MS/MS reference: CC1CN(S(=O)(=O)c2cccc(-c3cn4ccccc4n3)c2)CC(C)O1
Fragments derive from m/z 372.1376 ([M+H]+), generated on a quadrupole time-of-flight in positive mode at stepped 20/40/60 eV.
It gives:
	168.0723  2%
	192.0693  3%
	193.0770  38% C13H9N2+
	194.0844  54%
	259.0546  3% C13H11N2O2S+
	275.0498  10%
	372.1402  100% C19H22N3O3S+
